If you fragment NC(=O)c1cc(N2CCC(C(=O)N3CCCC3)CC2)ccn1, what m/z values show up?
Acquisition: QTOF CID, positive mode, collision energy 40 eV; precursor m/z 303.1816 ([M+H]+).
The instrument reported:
strong (>30%): 159.0927 161.1079 189.1033
medium (5-30%): 107.0607 126.0922 133.0771 166.1239 171.0927 187.0863 204.1140 232.1075 258.1602 303.1818
weak (<5%): 98.0599 131.0613 145.0762
Ion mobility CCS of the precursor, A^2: 177.3
